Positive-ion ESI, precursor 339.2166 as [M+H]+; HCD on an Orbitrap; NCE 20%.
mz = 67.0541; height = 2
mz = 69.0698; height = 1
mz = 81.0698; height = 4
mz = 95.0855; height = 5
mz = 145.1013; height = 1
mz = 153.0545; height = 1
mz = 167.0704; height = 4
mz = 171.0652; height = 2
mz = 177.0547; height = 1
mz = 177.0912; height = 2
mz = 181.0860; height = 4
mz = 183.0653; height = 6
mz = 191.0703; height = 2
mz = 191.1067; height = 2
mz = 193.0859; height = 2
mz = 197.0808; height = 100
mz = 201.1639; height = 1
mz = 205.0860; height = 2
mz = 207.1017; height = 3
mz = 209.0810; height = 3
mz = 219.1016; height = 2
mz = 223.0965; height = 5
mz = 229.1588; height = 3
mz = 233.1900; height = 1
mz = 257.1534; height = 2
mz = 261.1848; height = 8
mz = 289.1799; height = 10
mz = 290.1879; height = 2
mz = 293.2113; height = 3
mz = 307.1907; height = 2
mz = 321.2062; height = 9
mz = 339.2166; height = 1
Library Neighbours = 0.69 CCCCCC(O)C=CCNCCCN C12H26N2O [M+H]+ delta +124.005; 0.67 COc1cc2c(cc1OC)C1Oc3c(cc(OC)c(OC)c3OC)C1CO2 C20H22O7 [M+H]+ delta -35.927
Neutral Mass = 338.2093
Candidate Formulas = C19H30O5 (0.0 ppm), C15H26F4N4 (-0.1 ppm), C13H23FN10 (+0.6 ppm), C20H34S2 (-2.6 ppm), C12H27FN6O4 (+4.6 ppm); 14 CHNOPSFCl formulas within 5 ppm
Formula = C19H30O5
Precursor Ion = C19H31O5+
Class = Prenol lipids / Quinone and hydroquinone lipids
Smiles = COC1=C(OC)C(=O)C(CCCCCCCCCCO)=C(C)C1=O
Name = idebenone
